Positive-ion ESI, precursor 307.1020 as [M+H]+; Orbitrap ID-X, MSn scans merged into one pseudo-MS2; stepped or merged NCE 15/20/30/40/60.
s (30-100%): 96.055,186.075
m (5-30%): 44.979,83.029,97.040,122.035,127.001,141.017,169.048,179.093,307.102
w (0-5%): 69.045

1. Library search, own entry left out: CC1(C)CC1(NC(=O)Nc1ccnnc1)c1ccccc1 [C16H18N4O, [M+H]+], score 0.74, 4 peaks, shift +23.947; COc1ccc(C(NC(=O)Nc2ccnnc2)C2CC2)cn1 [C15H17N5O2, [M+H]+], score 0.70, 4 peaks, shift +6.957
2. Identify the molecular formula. C14H15FN4OS
3. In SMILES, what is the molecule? O=C(NCCCSc1ccc(F)cc1)Nc1ncccn1
